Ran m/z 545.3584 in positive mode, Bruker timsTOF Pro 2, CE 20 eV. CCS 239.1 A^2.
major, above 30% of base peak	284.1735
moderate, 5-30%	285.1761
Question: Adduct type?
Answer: [2M+Na]+
Question: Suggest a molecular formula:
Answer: C15H23N3O
Question: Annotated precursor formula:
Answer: C30H46N6NaO2+
Question: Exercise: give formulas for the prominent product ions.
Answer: 284.1735 C15H23N3NaO+
